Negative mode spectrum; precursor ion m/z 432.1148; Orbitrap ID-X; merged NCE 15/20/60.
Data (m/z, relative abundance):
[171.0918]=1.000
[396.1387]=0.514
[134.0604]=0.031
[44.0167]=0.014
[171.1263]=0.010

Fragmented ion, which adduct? [M+Cl]-. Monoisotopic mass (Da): 397.1460. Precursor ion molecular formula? C21H23ClN3O3S-. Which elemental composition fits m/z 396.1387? C21H22N3O3S-. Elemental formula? C21H23N3O3S. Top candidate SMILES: CC(=O)c1ccc(S(=O)(=O)NCCn2nc(C)c(-c3ccccc3)c2C)cc1.
